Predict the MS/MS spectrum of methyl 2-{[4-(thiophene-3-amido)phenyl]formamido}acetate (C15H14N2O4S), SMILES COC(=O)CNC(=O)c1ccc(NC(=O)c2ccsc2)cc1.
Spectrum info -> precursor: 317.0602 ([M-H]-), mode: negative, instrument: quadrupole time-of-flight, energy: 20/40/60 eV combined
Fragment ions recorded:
82.997|24 C4H3S-, 157.040|7 C9H5N2O-, 173.036|13 C9H5N2O2-, 201.028|26, 233.057|6 C11H9N2O4-, 241.044|2 C13H9N2OS-, 257.039|14 C13H9N2O2S-, 285.033|12 C14H9N2O3S-, 317.060|100 C15H13N2O4S-
CCS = 181.5
